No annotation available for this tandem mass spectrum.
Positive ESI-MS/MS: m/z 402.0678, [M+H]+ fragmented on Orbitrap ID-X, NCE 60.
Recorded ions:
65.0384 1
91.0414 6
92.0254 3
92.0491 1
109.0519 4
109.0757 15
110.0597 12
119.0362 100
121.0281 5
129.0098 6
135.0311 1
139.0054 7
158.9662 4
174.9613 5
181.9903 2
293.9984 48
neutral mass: 401.0601
precursor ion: C19H17ClN3O3S+
formula: C19H16ClN3O3S
groups: amide; aniline nitrogen; sulfonamide; benzene ring; pyridine; aryl chloride
smiles: O=C(NCc1ccccn1)c1ccc(NS(=O)(=O)c2cccc(Cl)c2)cc1
